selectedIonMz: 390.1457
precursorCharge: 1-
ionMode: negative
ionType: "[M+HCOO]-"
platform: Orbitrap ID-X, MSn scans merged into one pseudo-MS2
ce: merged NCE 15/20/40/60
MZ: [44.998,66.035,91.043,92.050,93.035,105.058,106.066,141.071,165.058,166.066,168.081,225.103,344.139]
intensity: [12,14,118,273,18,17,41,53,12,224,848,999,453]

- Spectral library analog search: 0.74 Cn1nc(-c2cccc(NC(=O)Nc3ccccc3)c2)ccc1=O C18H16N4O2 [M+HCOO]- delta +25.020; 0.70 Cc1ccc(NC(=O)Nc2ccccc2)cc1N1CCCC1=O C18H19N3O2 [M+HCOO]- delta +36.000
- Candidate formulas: C21H19N3O2 (-0.7 ppm), C18H23ClF3N (+1.1 ppm), C13H23N5O4S (+1.2 ppm), C10H24FN5O5S (-2.1 ppm); 29 CHNOPSFCl formulas within 5 ppm
- what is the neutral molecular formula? C21H19N3O2
- Losses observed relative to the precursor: CH2O2 (formic acid from the adduct) to 344.139
- Functional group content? amide; urea; benzene ring
- Enter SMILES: CN(C(=O)c1cccc(NC(=O)Nc2ccccc2)c1)c1ccccc1
- Name: 3-[(anilinocarbonyl)amino]-N-methyl-N-phenylbenzamide
